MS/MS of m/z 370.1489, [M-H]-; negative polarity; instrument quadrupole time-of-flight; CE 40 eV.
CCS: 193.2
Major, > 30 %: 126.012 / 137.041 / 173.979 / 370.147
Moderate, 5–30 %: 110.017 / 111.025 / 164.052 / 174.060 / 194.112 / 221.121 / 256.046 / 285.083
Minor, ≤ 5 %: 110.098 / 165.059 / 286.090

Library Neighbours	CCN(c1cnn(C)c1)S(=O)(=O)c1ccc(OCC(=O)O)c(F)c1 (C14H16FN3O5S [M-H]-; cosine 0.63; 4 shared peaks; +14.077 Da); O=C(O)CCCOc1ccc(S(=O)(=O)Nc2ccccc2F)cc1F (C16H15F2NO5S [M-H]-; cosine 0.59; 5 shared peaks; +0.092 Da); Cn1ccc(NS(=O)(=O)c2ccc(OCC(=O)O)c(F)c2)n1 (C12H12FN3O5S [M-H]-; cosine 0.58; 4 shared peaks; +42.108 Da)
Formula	C18H26FNO4S
Smiles	C1CC(NS(=O)(=O)c2ccc(OC3CCOCC3)c(F)c2)C(C)(C)C1
